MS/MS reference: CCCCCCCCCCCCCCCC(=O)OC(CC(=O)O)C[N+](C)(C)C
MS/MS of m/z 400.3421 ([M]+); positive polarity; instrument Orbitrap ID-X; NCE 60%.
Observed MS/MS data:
M/Z	Relative intensity	assignment
85.0282	1000	C4H5O2+
60.0806	97	C3H10N+
57.0334	49	C3H5O+
57.0698	39	C4H9+
